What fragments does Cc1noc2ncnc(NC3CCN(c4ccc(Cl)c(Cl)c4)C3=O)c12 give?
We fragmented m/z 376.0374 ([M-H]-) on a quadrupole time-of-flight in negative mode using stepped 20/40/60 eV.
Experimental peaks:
135.020 : 11; 149.047 : 6 (C6H5N4O-); 159.031 : 7 (C7H3N4O-); 159.973 : 14 (C6H4Cl2N-); 160.015 : 3 (C7H2N3O2-); 175.062 : 32 (C8H7N4O-); 187.026 : 21 (C8H3N4O2-); 187.063 : 16 (C9H7N4O-); 189.077 : 3 (C9H9N4O-); 201.042 : 4 (C9H5N4O2-); 203.057 : 15 (C9H7N4O2-); 215.058 : 3 (C10H7N4O2-); 216.065 : 11; 308.000 : 8; 361.014 : 35 (C15H9Cl2N5O2-); 376.037 : 100 (C16H12Cl2N5O2-)
